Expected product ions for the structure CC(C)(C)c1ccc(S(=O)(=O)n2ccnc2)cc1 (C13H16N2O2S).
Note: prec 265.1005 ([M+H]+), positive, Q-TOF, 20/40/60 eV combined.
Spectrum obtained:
peak_list:
- [197.064, 1.00, "C10H13O2S+"]
- [133.102, 0.92, "C10H13+"]
- [91.055, 0.67]
- [105.070, 0.60]
- [265.101, 0.43, "C13H17N2O2S+"]
- [161.108, 0.38]
- [77.040, 0.20, "C6H5+"]
- [117.070, 0.20, "C9H9+"]
- [115.055, 0.15, "C9H7+"]
- [79.055, 0.12, "C6H7+"]
- [118.078, 0.10, "C9H10+"]
- [103.055, 0.10]
